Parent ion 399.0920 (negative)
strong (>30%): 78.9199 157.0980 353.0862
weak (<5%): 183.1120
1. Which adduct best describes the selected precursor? [M+HCOO]-
2. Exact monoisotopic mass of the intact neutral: 354.0943
3. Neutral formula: C16H23BrN2O2
4. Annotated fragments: 353.0862 C16H22BrN2O2-, 183.1120 C9H15N2O2-, 157.0980 C7H13N2O2-, 78.9199 Br-
5. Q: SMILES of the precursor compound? CC(C)(C)C(=O)NCC(=O)NC(C)Cc1ccc(Br)cc1
6. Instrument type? Bruker timsTOF Pro 2
7. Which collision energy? 20/40/60 eV combined
8. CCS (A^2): 187.4
